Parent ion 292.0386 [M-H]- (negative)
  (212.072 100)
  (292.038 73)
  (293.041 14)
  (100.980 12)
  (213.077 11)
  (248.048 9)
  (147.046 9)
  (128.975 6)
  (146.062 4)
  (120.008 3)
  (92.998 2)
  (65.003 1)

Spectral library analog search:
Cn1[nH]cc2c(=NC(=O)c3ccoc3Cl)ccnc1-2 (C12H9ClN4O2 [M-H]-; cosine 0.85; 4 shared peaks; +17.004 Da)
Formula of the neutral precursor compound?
C14H12ClNO4
Formula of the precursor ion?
C14H11ClNO4-
Formula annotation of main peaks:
248.048 C13H11ClNO2-, 212.072 C13H10NO2-, 147.046 C9H7O2-, 146.062 C9H8NO-, 128.975 C5H2ClO2-, 120.008 C6H2NO2-, 100.980 C4H2ClO-
From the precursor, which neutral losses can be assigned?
CO2 (carbon dioxide) to 248.048
Please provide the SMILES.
c1cc(Cl)oc1C(=O)NC(Cc1ccccc1)C(=O)O
Instrument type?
Bruker timsTOF Pro 2
Energy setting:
20 eV
Collision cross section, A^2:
167.1
